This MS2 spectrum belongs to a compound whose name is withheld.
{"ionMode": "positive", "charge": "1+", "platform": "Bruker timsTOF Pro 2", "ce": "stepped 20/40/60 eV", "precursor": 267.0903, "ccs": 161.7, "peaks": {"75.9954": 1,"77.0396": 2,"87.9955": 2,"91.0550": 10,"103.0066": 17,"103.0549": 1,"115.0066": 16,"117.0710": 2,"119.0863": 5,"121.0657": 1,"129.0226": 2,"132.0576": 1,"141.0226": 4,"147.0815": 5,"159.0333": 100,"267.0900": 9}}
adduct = [M+H]+
formula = C13H15ClN2O2
smiles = Cc1cccc(OCC(O)Cn2cc(Cl)cn2)c1
